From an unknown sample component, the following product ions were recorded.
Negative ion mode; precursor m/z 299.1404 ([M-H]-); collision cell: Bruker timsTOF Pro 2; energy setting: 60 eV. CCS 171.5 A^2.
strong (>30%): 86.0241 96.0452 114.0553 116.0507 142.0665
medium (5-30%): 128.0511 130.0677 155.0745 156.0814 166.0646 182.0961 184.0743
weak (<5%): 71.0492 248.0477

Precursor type [M-H]-; M(neutral) = 299.1404 + 1.0073 = 300.1477 Da.
33 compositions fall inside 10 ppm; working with C17H20N2O3 (+0.9 ppm; RDBE 9).
Going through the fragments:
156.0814 C11H10N-, loss of C6H9NO3
142.0665 C10H8N-, loss of C7H11NO3
130.0677 C9H8N-, loss of C8H11NO3
128.0511 C9H6N-, loss of C8H13NO3
116.0507 C8H6N-, loss of C9H13NO3
114.0553 C5H8NO2-, loss of C12H11NO
96.0452 C5H6NO-, loss of C12H13NO2
86.0241 C3H4NO2-, loss of C14H15NO
Everything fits O=C(CCCc1c[nH]c2ccccc12)NC1(C(=O)O)CCC1, a C17H20N2O3 molecule.
